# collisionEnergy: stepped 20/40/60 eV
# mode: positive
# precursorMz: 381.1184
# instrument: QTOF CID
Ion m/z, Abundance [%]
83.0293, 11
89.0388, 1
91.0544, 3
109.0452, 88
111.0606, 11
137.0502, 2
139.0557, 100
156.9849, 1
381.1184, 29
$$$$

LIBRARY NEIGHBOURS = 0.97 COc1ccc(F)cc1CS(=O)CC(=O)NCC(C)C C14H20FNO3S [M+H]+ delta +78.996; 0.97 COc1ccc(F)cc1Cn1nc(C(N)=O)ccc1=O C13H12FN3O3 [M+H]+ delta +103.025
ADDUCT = [M+H]+
NEUTRAL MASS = 380.1103
FORMULA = C19H19ClF2N2O2
GROUPS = amide, methoxy, tertiary amine, benzene ring, piperazine, aryl fluoride, aryl chloride
SMILES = C(=O)(c1ccc(Cl)cc1F)N1CCN(Cc2cc(F)ccc2OC)CC1
